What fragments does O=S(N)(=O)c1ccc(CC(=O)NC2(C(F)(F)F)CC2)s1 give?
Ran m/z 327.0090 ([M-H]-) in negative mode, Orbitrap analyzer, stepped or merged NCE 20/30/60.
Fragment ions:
327.0083 112 C10H10F3N2O3S2-
175.9837 999 C5H6NO2S2-
113.0061 28
97.0112 22 C5H5S-
94.9956 92 C5H3S-
79.9806 586 H2NO2S-
78.9728 75 HNO2S-
77.9650 245 NO2S-
64.9697 21 HO2S-
63.9619 41 O2S-
61.9701 136 NOS-
